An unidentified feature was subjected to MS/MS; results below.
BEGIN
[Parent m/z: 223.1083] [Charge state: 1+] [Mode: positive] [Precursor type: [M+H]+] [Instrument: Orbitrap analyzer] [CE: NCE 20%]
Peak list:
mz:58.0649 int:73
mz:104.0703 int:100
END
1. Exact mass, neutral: 222.1004
2. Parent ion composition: C11H15N2O3+
3. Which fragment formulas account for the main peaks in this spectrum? 104.0703 C4H10NO2+, 58.0649 C3H8N+
4. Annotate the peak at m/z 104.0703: C4H10NO2+
5. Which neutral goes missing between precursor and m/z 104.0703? C7H5NO
6. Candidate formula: C11H14N2O3
7. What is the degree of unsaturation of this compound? 6
8. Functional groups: carboxylic acid; urea; benzene ring
9. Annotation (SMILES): CC(C)(NC(=O)Nc1ccccc1)C(=O)O
10. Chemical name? 2-methyl-2-[(phenylcarbamoyl)amino]propanoic acid
